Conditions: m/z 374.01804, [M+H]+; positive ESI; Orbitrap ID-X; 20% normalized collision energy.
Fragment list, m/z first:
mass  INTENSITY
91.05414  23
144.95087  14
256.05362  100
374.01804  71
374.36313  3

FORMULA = C17H12ClN3OS2
SMILES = N#Cc1c(NCc2ccccc2)sc(C(=O)c2ccc(Cl)s2)c1N
